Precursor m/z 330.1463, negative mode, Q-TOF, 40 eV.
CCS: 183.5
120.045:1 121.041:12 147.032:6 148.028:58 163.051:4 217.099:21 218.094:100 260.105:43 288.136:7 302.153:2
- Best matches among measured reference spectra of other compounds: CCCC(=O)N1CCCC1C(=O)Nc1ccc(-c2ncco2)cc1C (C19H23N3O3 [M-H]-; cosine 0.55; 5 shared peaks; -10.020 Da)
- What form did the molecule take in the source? [M-H]-
- Exact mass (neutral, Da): 331.1532
- Formulas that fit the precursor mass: C17H21N3O4 (+1.1 ppm), C18H17N7 (-2.9 ppm), C9H25N5O6S (+3.1 ppm), C11H22N7O3P (+4.2 ppm), C17H24ClF2NO (+6.4 ppm); 45 CHNOPSFCl formulas within 10 ppm
- Molecular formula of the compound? C17H21N3O4
- How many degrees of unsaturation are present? 9
- Structure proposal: CC(C)C(=O)N1CCCC1C(=O)Nc1ccc2c(c1)NC(=O)CO2
